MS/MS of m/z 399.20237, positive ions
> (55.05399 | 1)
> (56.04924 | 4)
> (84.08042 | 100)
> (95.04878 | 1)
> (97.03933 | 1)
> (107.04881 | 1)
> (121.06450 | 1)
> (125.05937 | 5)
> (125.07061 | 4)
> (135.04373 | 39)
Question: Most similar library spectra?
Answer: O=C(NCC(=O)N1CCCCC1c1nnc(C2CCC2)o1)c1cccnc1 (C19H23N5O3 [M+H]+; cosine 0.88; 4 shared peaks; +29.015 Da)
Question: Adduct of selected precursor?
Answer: [M+H]+
Question: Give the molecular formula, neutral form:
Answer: C21H26N4O4
Question: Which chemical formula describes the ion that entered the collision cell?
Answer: C21H27N4O4+
Question: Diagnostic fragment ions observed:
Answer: 135.04373 = methylenedioxybenzyl or methoxybenzoyl, 84.08042 = tetrahydropyridinium (piperidine type)
Question: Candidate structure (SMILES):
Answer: COc1cccc(C(=O)NCC(=O)N2CCCCC2c2nnc(C3CCC3)o2)c1
Question: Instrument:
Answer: Orbitrap ID-X
Question: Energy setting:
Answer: NCE 60
